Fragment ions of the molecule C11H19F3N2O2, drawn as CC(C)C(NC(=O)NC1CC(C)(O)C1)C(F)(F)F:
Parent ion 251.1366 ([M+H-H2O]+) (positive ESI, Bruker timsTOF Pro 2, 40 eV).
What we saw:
# major [30-100%]
84.081 [C5H10N+]
# moderate [5-30%]
65.038 [C5H5+],67.054 [C5H7+],77.020
# minor [0-5%]
85.047,96.044 [C5H6NO+],177.049
CCS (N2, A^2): 150.4
